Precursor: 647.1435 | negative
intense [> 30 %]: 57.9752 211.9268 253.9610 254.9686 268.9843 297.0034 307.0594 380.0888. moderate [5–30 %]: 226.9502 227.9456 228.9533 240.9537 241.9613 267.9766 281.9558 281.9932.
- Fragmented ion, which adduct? [M-H]-
- Possible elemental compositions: C29H34Cl2N6O3S2 (-0.5 ppm), C31H29Cl2F3N4O4 (-1.6 ppm), C18H27ClF6N8O9 (+2.2 ppm), C23H30Cl2F4N6O7 (+2.9 ppm), C23H38Cl2F4N2O6S2 (+3.6 ppm); 620 CHNOPSFCl formulas within 5 ppm
- what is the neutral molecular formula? C29H34Cl2N6O3S2
- Ion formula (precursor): C29H33Cl2N6O3S2-
- Exercise: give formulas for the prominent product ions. 297.0034 C11H10ClN4S2-; 281.9932 C11H9ClN3S2-; 241.9613 C8H5ClN3S2-; 227.9456 C7H3ClN3S2-
- Seeing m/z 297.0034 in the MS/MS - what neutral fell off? C18H23ClN2O3
- Which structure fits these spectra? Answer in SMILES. O=C(Nc1nc(-c2cc(Cl)cs2)c(N2CCN(C3CCCCC3)CC2)s1)c1cnc(N2CCC(C(=O)O)CC2)c(Cl)c1
- Compound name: Avatrombopag
- Which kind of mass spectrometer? Orbitrap ID-X
- Which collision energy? 60% (normalized)
